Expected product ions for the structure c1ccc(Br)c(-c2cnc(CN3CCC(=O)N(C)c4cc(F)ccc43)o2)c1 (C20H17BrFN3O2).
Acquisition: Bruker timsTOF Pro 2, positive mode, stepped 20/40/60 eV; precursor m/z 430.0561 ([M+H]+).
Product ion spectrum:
102.0472 170
151.0674 34 C8H8FN2+
165.0831 144 C9H10FN2+
180.9654 999
182.9445 53
207.0934 42 C11H12FN2O+
235.9716 965
412.0457 33 C20H16BrFN3O+
430.0565 156 C20H18BrFN3O2+
